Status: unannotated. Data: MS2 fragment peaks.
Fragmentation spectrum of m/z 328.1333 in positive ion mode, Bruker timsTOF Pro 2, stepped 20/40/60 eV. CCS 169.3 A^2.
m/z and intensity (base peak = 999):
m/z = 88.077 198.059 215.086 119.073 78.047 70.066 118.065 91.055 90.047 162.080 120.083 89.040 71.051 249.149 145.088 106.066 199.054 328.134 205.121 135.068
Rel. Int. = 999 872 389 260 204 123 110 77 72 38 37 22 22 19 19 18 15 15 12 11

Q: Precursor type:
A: [M+H]+
Q: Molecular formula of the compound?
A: C14H21N3O4S
Q: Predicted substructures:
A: alcohol, aniline nitrogen, sulfonamide, urea, benzene ring
Q: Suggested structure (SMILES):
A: CN(c1cccc(CNC(=O)NC2CC(O)C2)c1)S(C)(=O)=O
